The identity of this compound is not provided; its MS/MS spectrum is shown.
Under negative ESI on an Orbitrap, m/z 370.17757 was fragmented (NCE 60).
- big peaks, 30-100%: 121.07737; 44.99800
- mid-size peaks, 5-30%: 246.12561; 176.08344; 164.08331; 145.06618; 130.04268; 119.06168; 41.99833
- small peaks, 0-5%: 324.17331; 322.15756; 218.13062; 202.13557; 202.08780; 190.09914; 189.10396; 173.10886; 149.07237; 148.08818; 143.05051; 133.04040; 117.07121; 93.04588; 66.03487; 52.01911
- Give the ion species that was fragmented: [M+HCOO]-
- Formula: C19H23N3O2
- Top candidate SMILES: O=C(NCC1(C(O)c2ccccc2)CC1)c1n[nH]c2c1CCCC2
